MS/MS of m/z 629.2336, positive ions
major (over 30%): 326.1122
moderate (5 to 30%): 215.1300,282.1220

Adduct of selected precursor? [2M+Na]+. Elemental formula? C15H17N3O4. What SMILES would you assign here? O=c1oc(C)nn1CC(=O)N1CCC(Oc2ccccc2)C1. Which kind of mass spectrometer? Bruker timsTOF Pro 2. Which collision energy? 40 eV. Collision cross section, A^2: 241.7.
